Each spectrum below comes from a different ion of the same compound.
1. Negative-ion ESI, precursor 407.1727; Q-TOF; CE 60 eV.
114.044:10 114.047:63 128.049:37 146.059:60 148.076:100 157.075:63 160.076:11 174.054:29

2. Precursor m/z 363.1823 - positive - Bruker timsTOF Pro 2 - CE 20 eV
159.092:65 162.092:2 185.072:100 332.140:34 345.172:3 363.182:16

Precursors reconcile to 362.1745 from 407.1727 as [M+HCOO]-, 362.1750 from 363.1823 as [M+H]+.
Q: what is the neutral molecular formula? C21H22N4O2
What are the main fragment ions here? from the [M+H]+ precursor, 345.172 C21H21N4O+; 332.140 C20H18N3O2+; 185.072 C11H9N2O+; 159.092 C10H11N2+
Canonical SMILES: CNC(=O)c1cccc(CCNC(=O)c2cn(C)nc2-c2ccccc2)c1
